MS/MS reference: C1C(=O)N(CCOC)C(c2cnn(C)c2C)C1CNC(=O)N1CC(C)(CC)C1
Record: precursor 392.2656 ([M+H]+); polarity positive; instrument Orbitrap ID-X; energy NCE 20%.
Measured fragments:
strong (>30%): 142.086 154.086
medium (5-30%): 238.155 250.155 296.197
weak (<5%): 100.112 155.118 169.005
